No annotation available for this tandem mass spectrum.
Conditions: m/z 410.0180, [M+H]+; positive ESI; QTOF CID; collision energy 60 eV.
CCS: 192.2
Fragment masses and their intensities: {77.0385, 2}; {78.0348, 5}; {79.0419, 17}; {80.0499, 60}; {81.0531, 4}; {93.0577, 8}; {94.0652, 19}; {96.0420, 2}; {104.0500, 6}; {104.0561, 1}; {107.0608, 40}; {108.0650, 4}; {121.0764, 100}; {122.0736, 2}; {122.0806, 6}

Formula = C16H16BrN3O3S
Smiles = CN(Cc1ccncc1)S(=O)(=O)c1cc2c(cc1Br)CCC(=O)N2
